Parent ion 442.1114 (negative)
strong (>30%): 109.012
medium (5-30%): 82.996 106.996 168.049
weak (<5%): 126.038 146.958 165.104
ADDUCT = [M+HCOO]-
FORMULA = C17H23N3O4S2
GROUPS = amide; alcohol; sulfonamide; pyridine; thiophene
SMILES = CC(=O)NC(C)c1ccc(S(=O)(=O)N(CCCO)Cc2ccccn2)s1
INSTRUMENT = Bruker timsTOF Pro 2
COLLISION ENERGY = 60 eV
CCS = 193.8
